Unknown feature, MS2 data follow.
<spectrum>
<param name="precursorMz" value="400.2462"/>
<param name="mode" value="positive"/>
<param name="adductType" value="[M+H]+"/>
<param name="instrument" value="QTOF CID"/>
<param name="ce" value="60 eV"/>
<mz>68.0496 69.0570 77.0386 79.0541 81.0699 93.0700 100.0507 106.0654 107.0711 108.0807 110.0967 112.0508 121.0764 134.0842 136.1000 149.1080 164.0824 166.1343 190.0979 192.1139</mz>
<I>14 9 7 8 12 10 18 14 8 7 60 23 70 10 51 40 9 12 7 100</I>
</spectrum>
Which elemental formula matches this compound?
C20H29N7O2
Give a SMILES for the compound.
CN(C)c1ccc(CCNC(=O)N2CCC(C3CC3)C2c2n[nH]c(=O)n2C)cn1
